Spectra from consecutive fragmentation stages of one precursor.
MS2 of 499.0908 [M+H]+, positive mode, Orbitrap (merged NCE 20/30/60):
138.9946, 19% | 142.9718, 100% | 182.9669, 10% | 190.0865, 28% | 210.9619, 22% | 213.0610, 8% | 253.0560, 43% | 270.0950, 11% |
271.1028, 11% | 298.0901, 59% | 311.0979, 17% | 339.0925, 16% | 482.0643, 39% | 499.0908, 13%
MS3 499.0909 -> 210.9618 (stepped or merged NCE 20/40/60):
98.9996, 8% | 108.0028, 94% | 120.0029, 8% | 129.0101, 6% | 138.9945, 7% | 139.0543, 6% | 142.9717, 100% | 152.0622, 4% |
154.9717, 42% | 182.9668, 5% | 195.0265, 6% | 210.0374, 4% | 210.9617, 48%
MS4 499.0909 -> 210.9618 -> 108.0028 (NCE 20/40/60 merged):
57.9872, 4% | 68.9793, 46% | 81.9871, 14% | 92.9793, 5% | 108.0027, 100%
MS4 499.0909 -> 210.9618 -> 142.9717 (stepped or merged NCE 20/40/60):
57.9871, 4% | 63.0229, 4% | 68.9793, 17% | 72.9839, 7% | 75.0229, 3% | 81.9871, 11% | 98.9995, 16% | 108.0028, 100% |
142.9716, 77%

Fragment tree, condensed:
C25H24ClN2O3S2+ -(C16H20N2OS)-> C9H4ClO2S+ -(C3ClO2)-> C6H4S+
C25H24ClN2O3S2+ -(C16H20N2OS)-> C9H4ClO2S+ -(C3O2)-> C6H4ClS+
Formula	C25H23ClN2O3S2
Smiles	O=C1CC(c2ccc(N3CCOCC3)cc2)(c2ccsc2)NC(=O)C1Sc1ccccc1Cl
